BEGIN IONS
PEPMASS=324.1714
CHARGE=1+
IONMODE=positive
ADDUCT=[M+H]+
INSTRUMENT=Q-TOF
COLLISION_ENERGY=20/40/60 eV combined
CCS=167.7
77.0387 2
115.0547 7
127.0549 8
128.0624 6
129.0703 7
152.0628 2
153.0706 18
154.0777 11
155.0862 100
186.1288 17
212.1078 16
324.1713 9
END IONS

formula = C19H21N3O2
smiles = Cc1cc(CNC(=O)N(C)CCc2cccc3ccccc23)on1
